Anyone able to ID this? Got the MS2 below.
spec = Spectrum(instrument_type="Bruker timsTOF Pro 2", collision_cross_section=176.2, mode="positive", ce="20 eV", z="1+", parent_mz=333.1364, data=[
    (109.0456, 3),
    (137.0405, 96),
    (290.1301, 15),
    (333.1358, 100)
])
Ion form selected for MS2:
[M+H]+
Chemical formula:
C16H17FN4O3
In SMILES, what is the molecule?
Cc1ccc(C(=O)N2CC3COCC3(c3nnc(N)o3)C2)cc1F
